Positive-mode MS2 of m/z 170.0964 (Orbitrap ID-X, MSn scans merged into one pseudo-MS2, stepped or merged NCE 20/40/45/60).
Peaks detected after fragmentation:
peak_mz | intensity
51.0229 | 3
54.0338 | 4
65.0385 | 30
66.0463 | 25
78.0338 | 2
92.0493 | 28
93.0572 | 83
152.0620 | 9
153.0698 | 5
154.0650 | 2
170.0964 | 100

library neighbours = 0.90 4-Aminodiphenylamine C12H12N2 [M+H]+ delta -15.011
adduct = [M+H]+
neutral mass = 169.0891
formula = C12H11N
fragments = 153.0698 C12H9+, 152.0620 C12H8+, 93.0572 C6H7N+, 92.0493 C6H6N+
neutral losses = H3N (ammonia) to 153.0698, C6H6 (benzene) to 92.0493
class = Benzenoids / Benzene and substituted derivatives
name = Diphenylamine
smiles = c1ccc(Nc2ccccc2)cc1
